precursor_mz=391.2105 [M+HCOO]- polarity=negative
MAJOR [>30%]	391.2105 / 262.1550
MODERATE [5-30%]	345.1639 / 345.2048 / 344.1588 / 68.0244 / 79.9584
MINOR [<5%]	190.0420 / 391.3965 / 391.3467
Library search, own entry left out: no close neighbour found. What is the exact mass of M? 346.2117. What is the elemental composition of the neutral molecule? C17H26N6O2. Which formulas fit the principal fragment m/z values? 345.2048 C17H25N6O2-, 262.1550 C14H20N3O2-, 68.0244 C2H2N3-. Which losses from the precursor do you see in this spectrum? CH2O2 (formic acid from the adduct) to 345.2048. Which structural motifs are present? amide; alcohol; piperidine; pyrazole. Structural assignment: Cc1c(C(=O)N2CCCC(O)(Cn3ccnn3)C2)cnn1CC(C)C. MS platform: Bruker timsTOF Pro 2. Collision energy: 20/40/60 eV combined. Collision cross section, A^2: 191.1.
